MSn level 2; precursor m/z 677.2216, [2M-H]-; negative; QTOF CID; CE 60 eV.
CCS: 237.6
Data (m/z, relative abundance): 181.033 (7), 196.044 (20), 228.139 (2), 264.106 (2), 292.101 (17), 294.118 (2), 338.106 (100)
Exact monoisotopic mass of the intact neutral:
339.1140
Molecular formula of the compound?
C16H21NO5S
Which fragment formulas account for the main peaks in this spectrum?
338.106 C16H20NO5S-; 292.101 C15H18NO3S-; 196.044 C9H10NO2S-
Deduced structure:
O=C(O)C(O)C1CCN(S(=O)(=O)c2ccc3c(c2)CCC3)CC1
